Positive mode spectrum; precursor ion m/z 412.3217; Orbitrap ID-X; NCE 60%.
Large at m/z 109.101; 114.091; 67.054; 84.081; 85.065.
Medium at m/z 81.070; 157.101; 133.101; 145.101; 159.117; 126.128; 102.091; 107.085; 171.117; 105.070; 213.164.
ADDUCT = [M+H]+
FORMULA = C27H41NO2
SMILES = CC1=C2CC3C(CC=C4CC(O)CCC43C)C2CCC12OC1CC(C)CNC1C2C
NAME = Cyclopamine
